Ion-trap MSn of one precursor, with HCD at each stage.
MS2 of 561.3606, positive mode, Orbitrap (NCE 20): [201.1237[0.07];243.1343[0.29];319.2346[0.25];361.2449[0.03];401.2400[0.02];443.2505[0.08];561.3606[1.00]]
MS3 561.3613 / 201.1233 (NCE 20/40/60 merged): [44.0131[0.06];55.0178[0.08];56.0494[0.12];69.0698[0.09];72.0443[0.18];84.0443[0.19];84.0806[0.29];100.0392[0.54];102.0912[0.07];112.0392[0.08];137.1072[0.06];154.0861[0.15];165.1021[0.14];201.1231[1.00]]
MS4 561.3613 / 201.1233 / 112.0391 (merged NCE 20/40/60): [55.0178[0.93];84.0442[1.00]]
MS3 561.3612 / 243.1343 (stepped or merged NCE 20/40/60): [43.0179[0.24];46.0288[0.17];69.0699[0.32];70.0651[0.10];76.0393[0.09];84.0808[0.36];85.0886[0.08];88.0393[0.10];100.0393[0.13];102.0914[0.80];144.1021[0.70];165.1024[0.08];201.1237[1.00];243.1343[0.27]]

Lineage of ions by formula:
C25H49N6O8+, minus C16H32N4O5 gives C9H17N2O3+, minus C4H11NO gives C5H6NO2+
C25H49N6O8+, minus C14H30N4O4 gives C11H19N2O4+
Precursor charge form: [M+H]+. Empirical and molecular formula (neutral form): C25H48N6O8. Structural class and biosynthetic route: Fatty acids; Fatty amides. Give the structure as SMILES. CC(=O)N(O)CCCCCNC(=O)CCC(=O)N(O)CCCCCNC(=O)CCC(=O)N(O)CCCCCN. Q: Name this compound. deferoxamine.
